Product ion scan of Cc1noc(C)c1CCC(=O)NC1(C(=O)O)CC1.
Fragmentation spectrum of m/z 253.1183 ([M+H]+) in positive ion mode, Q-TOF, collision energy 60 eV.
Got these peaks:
- S above 30% of base peak: 68.0508 [C4H6N+]	77.0391	80.0500 [C5H6N+]	82.0656 [C5H8N+]	92.0498 [C6H6N+]	110.0608 [C6H8NO+]
- M 5-30%: 67.0422 [C4H5N+]	79.0548	81.0583 [C5H7N+]	82.0292 [C4H4NO+]	83.0495 [C5H7O+]	97.0516 [C5H7NO+]	135.0923 [C8H11N2+]	145.0751
